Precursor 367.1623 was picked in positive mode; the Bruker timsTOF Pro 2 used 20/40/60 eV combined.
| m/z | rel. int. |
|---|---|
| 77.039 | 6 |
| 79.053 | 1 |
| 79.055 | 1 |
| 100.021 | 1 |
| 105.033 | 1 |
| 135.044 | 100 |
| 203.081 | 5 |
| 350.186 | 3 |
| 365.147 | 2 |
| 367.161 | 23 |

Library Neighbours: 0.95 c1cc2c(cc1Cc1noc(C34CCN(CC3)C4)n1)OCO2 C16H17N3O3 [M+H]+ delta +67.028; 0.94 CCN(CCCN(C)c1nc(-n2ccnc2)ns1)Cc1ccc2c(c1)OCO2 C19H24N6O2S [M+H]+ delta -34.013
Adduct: [M+Na]+
Candidate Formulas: C19H24N2O4 (-1.5 ppm), C20H20N6 (-5.4 ppm), C9H23ClF2N10 (-9.6 ppm); 51 CHNOPSFCl formulas within 10 ppm
Formula: C19H24N2O4
Precursor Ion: C19H24N2NaO4+
Diagnostic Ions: 77.039 = phenyl
Smiles: c12cc(C3(C(=O)N4CCNC(=O)CC4)CCCCC3)ccc1OCO2
